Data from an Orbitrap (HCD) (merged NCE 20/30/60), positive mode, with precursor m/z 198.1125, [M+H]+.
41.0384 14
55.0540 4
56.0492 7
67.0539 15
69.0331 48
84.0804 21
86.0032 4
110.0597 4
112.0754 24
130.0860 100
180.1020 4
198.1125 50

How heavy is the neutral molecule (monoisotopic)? 197.1052. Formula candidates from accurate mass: C10H15NO3 (+0.2 ppm), C8H17F2NS (+1.3 ppm), C5H16ClN5O (+4.5 ppm). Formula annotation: C10H15NO3. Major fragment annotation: 130.0860 C6H12NO2+, 112.0754 C6H10NO+, 84.0804 C5H10N+, 69.0331 C4H5O+, 67.0539 C5H7+, 56.0492 C3H6N+, 55.0540 C4H7+, 41.0384 C3H5+. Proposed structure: O=C(O)C1CCN(C(=O)C2CC2)CC1.
